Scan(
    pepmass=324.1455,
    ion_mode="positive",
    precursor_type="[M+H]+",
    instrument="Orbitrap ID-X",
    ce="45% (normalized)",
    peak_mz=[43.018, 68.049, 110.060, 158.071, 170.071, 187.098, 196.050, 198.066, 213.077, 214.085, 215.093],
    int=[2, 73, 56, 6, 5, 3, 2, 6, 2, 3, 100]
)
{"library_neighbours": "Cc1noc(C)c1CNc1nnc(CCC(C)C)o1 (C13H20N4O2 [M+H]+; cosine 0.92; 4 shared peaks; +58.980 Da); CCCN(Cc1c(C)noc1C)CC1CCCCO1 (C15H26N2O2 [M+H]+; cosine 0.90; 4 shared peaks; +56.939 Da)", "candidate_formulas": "C17H17N5O2 (0.0 ppm), C9H21N7O4S (+2.0 ppm), C12H18ClN9 (+2.6 ppm); 17 CHNOPSFCl formulas within 5 ppm", "formula": "C17H17N5O2", "rdbe": "12", "groups": "benzene ring; imidazole", "smiles": "Cc1noc(C)c1CN1CC(O)=C(c2nc3ccccc3[nH]2)C1=N"}
